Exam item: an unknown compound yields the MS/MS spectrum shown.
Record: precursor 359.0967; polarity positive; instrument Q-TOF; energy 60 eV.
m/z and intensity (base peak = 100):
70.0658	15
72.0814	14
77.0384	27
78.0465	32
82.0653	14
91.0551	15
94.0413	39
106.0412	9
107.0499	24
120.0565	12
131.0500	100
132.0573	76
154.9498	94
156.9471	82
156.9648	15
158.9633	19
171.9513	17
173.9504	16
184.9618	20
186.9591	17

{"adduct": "[M+H]+", "neutral_mass": "358.0892", "precursor_ion": "C15H24BrN2O3+", "fragments": "154.9498 C6H4Br+; 132.0573 C9H8O+; 131.0500 C9H7O+; 94.0413 C6H6O+; 78.0465 C6H6+", "diagnostic_ions": "77.0384 = phenyl", "formula": "C15H23BrN2O3", "rdbe": "5", "groups": "amide, alcohol, tertiary amine, benzene ring, aryl bromide", "smiles": "CC(C)NC(=O)CN(C)CC(O)COc1cccc(Br)c1"}
